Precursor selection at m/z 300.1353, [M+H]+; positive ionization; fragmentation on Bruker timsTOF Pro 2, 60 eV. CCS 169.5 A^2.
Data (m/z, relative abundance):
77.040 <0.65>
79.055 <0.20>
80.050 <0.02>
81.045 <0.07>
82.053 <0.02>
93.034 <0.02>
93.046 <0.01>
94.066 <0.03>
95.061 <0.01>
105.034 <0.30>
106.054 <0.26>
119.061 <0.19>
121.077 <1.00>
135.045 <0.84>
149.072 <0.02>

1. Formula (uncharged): C16H17N3O3
2. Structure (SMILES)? O=C(NCc1cccc2c1OCO2)C1CCn2ccnc2C1
